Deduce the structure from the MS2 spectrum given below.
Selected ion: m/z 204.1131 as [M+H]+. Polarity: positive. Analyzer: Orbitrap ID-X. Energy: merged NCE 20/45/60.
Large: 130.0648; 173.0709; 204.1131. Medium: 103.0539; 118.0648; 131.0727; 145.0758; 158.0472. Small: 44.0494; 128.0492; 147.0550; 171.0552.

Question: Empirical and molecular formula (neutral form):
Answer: C11H13N3O
Question: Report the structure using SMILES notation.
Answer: CNC1Cc2cccc3[nH]c(=O)n(c23)C1
Question: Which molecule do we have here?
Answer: Sumanirole
